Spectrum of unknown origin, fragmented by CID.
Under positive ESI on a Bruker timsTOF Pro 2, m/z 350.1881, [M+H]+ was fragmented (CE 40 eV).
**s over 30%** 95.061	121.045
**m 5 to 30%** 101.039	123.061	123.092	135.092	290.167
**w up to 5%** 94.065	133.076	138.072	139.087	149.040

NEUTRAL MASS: 349.1802
PRECURSOR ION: C18H25FN3O3+
FRAGMENTS: 135.092 C8H11N2+, 123.061 C8H8F+, 121.045 C8H6F+, 101.039 C8H5+, 95.061 C5H7N2+
FORMULA: C18H24FN3O3
RDBE: 8
GROUPS: amide, alcohol, methoxy, benzene ring, pyrazole, aryl fluoride
SMILES: COC(C)(C(=O)NCC(CO)Cc1cnn(C)c1)c1ccccc1F
